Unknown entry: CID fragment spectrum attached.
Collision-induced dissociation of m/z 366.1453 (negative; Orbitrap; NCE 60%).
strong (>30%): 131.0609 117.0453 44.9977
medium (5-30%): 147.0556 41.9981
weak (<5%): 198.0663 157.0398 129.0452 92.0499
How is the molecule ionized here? [M+HCOO]-
Which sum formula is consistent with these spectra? C19H19N3O2
Proposed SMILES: c1nc2ccccc2n1CC(=O)NCC1Cc2ccccc2CO1
